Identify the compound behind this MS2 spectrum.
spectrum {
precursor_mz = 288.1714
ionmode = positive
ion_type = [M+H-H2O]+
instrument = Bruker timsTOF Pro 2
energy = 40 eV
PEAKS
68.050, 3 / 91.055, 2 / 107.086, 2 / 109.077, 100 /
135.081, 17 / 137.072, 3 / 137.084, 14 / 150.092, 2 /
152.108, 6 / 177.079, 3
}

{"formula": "C16H23N3O3", "name": "3-[(4aS,7aR)-4-methyl-octahydropyrrolo[3,4-b][1,4]oxazine-6-carbonyl]-2-ethoxy-6-methylpyridine", "smiles": "O(CC)c1nc(C)ccc1C(=O)N1CC2OCCN(C)C2C1"}
